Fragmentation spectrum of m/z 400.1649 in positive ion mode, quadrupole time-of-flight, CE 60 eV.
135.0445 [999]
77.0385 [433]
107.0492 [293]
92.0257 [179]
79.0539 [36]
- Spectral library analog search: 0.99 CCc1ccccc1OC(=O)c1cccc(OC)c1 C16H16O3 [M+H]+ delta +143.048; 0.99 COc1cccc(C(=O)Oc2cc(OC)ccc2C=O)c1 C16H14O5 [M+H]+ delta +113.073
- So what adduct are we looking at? [M+H]+
- Anyone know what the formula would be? C24H21N3O3
- Parent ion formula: C24H22N3O3+
- Main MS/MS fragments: 135.0445 C8H7O2+, 107.0492 C7H7O+, 79.0539 C6H7+, 77.0385 C6H5+
- Characteristic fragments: 135.0445 = methylenedioxybenzyl or methoxybenzoyl, 77.0385 = phenyl
- Ring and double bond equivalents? 16
- Can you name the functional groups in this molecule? amide, methoxy, benzene ring
- Elucidated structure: COc1cccc(C(=O)Nc2ccc(C)cc2-c2nc3ccc(C)cc3nc2O)c1
